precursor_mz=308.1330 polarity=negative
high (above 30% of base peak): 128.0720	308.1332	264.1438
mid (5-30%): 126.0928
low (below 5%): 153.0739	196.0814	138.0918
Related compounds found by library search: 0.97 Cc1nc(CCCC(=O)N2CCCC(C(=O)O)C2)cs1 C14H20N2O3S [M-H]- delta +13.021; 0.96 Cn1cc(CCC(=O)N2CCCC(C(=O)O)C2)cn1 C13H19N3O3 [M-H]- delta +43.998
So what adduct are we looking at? [M-H]-
State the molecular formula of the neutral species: C16H23NO3S
Q: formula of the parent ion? C16H22NO3S-
Exercise: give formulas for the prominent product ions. 264.1438 C15H22NOS-; 128.0720 C6H10NO2-; 126.0928 C7H12NO-
Losses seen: CO2 (carbon dioxide) to 264.1438
Annotated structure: Cc1cc(CCCC(=O)N2CCCC(C(=O)O)C2)c(C)s1
Which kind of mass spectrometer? Bruker timsTOF Pro 2
Which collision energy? 20/40/60 eV combined
CCS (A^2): 176.9
